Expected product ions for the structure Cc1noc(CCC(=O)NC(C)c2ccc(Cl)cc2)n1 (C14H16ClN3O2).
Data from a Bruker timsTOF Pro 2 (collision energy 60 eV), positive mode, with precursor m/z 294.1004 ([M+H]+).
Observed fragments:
-----
77.0382 <644>
102.0463 <83>
103.0543 <1000>
139.0315 <116>
-----
CCS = 172.0
